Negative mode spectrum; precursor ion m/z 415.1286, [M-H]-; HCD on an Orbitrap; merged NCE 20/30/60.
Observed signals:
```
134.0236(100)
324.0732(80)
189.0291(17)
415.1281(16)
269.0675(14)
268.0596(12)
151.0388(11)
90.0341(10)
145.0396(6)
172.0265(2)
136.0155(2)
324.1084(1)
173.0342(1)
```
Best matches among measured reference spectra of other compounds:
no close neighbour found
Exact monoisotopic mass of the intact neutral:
416.1372
Composition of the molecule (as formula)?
C24H20N2O5
Assign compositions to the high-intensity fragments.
324.0732 C17H12N2O5-; 189.0291 C9H5N2O3-; 151.0388 C8H7O3-; 145.0396 C8H5N2O-
Groups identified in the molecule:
ester, phenol, methoxy, benzene ring, pyrazole
Name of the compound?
methyl 4-({3-[4-(benzyloxy)-2-hydroxyphenyl]-1H-pyrazol-4-yl}oxy)benzoate
Which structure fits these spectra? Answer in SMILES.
COC(=O)c1ccc(Oc2cn[nH]c2-c2ccc(OCc3ccccc3)cc2O)cc1
